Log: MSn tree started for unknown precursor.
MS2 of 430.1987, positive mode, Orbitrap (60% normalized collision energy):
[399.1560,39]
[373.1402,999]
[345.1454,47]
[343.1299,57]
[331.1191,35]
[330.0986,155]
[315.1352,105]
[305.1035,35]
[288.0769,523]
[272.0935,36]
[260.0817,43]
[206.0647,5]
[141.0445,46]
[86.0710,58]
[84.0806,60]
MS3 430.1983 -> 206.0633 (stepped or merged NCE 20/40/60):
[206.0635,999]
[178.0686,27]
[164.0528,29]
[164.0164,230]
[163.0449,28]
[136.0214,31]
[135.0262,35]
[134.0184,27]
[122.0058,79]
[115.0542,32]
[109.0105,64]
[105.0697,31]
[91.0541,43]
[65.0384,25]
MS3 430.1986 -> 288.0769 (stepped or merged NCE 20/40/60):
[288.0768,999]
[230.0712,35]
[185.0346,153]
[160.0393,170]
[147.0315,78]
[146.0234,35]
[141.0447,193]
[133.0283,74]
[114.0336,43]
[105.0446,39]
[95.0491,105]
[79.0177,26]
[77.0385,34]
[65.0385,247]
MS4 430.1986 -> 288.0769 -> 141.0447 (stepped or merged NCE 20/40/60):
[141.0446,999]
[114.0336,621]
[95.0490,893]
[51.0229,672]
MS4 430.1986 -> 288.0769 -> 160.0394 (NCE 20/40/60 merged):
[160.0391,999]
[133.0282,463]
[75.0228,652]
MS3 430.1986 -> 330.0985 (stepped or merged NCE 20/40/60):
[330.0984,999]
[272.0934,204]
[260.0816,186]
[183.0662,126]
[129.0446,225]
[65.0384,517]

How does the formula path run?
C23H24N7O2+ -(C5H12N2)-> C18H12N5O2+
{"adduct": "[M+H]+", "formula": "C23H23N7O2", "smiles": "c1(Nc2nc(N3CCN(C)CC3)nc3c2cnn3-c2ccccc2)ccc2c(c1)OCO2", "name": "N-(2H-1,3-benzodioxol-5-yl)-6-(4-methylpiperazin-1-yl)-1-phenyl-1H-pyrazolo[3,4-d]pyrimidin-4-amine"}
